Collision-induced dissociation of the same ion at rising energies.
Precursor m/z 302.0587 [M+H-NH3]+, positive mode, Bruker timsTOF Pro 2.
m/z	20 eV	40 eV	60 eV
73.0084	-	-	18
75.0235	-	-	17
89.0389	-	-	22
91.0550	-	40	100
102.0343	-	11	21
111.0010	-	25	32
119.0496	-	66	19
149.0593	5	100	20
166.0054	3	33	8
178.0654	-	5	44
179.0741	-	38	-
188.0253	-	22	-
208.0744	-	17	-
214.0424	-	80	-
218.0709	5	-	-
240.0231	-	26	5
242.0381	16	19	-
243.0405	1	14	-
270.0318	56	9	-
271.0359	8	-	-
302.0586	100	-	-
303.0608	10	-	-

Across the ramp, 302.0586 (C16H13ClNO3+) is the base peak at the low end and 91.0550 (C7H7+) at the high end.
1. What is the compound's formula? C16H15ClN2O3
2. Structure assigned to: methyl 3-{[(2-carbamoyl-5-chlorophenyl)amino]methyl}benzoate
3. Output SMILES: c1(Cl)ccc(C(N)=O)c(NCc2cccc(C(=O)OC)c2)c1
